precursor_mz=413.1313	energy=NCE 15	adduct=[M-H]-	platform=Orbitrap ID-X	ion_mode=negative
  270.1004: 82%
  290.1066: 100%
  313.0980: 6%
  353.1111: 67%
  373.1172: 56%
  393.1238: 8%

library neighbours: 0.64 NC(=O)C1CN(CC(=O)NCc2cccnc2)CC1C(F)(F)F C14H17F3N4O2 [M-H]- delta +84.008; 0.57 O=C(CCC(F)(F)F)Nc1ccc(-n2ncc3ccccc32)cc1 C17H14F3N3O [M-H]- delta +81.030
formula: C17H20F6N2O3
fragments: 373.1172 C17H17F4N2O3-; 353.1111 C17H16F3N2O3-; 290.1066 C15H15FN2O3-
rdbe: 6
class: Benzene and substituted derivatives / Benzoic acids and derivatives
name: flecainide
smiles: O=C(NCC1CCCCN1)c1cc(OCC(F)(F)F)ccc1OCC(F)(F)F
